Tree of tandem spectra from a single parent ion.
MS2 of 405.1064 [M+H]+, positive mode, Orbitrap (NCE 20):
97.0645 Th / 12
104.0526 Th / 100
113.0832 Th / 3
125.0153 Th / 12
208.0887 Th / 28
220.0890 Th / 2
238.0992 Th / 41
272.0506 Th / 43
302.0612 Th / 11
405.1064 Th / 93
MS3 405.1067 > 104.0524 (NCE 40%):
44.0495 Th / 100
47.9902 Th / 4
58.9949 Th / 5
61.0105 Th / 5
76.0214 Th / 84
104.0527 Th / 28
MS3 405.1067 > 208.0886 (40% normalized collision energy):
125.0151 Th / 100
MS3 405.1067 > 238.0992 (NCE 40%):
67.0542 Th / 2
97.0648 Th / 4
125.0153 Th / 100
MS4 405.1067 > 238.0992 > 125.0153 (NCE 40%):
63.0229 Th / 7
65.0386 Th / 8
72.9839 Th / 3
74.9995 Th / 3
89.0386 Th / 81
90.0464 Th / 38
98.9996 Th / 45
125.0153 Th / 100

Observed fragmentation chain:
C17H26ClN2O3S2+ -(C13H16ClNO3S)-> C4H10NS+
- MolecularFormula: C17H25ClN2O3S2
- Structural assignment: c1ccc(CS(=O)(=O)NCC2(N3CCSCC3)CCOCC2)c(Cl)c1
